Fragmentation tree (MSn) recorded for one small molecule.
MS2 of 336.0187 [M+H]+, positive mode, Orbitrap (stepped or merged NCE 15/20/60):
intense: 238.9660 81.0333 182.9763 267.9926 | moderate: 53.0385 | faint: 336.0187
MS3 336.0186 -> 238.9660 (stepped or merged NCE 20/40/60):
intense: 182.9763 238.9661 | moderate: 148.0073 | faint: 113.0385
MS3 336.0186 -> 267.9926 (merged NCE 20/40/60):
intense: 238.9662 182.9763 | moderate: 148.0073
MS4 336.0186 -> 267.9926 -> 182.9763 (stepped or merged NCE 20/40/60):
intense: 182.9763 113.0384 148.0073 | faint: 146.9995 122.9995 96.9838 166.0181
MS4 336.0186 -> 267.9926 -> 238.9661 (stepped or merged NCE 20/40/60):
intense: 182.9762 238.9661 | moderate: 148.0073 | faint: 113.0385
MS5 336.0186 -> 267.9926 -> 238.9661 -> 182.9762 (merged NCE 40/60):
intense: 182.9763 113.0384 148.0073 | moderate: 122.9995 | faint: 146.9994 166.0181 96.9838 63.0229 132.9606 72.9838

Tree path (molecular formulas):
C16H12Cl2NO3+ -(C5H7NO)-> C11H5Cl2O2+
C16H12Cl2NO3+ -(C4H4O)-> C12H8Cl2NO2+ -(C3H3NO2)-> C9H5Cl2+
C16H12Cl2NO3+ -(C4H4O)-> C12H8Cl2NO2+ -(CH3N)-> C11H5Cl2O2+ -(C2O2)-> C9H5Cl2+
- Molecular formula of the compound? C16H11Cl2NO3
- Inferred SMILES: O=C(NCc1ccco1)c1ccc(-c2ccc(Cl)c(Cl)c2)o1
